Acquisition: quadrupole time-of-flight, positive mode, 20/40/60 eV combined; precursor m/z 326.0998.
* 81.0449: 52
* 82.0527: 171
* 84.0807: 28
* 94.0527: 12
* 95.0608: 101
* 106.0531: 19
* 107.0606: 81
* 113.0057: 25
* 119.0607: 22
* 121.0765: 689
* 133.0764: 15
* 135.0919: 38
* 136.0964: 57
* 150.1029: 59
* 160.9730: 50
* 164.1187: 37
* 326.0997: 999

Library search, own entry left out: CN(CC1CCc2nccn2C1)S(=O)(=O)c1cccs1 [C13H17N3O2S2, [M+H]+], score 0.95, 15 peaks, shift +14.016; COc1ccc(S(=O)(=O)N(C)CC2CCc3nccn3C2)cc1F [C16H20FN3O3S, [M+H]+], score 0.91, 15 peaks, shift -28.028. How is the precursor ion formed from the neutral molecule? [M+H]+. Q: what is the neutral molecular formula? C14H19N3O2S2. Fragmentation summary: 160.9730 C5H5O2S2+, 150.1029 C8H12N3+, 135.0919 C8H11N2+, 121.0765 C7H9N2+, 107.0606 C6H7N2+, 95.0608 C5H7N2+, 82.0527 C4H6N2+, 81.0449 C4H5N2+. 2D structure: Cc1ccc(S(=O)(=O)N(C)CC2CCc3nccn3C2)s1. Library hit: N-({5H,6H,7H,8H-imidazo[1,2-a]pyridin-6-yl}methyl)-N,5-dimethylthiophene-2-sulfonamide.
